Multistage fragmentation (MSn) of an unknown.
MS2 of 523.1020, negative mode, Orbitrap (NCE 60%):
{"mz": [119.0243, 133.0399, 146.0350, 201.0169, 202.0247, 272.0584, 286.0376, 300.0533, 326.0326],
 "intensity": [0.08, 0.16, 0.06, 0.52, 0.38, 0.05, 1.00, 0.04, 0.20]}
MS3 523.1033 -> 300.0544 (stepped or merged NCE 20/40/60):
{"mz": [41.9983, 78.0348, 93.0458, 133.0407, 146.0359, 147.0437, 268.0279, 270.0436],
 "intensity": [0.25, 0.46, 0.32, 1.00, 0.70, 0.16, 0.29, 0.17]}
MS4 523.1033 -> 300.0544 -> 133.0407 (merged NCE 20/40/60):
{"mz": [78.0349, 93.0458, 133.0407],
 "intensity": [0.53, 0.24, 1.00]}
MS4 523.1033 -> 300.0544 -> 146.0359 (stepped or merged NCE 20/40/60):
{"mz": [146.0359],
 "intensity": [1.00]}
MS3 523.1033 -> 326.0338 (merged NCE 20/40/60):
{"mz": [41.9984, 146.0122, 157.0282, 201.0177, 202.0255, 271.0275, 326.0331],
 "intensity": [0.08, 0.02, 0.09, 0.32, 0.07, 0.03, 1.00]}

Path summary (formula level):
C25H20ClN4O7- -(C10H9NO5)-> C15H11ClN3O2- -(C8H7ClO)-> C7H4N3O-
C25H20ClN4O7- -(C9H11NO4)-> C16H9ClN3O3-
ADDUCT: [M+HCOO]-
FORMULA: C24H19ClN4O5
SMILES: O=C(Cn1c(=O)n(Cc2ccc(Cl)cc2)c(=O)c2ncccc21)Nc1ccc2c(c1)OCCO2
